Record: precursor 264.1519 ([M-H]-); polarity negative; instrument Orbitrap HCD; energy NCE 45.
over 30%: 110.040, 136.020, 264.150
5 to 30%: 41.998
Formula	C14H20FN3O
Smiles	NCCC1CCN(C(=O)Nc2cccc(F)c2)CC1
Name	4-(2-aminoethyl)-N-(3-fluorophenyl)piperidine-1-carboxamide
